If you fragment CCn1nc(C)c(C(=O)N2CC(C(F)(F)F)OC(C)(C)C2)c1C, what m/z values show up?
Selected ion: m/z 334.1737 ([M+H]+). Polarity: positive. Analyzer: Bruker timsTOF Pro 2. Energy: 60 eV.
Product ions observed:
**high, above 30% of base peak** 74.004	88.020	122.048	123.056	156.027
**mid, 5-30%** 95.061	138.016	151.087
CCS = 178.7
